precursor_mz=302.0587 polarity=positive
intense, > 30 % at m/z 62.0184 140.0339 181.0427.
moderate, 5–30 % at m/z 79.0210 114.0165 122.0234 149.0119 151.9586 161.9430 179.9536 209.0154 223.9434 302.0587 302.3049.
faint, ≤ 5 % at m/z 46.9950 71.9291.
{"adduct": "[M+H]+", "formula": "C14H11N3O3S", "precursor_ion": "C14H12N3O3S+", "rdbe": "11", "instrument": "Orbitrap ID-X", "collision_energy": "30% (normalized)"}
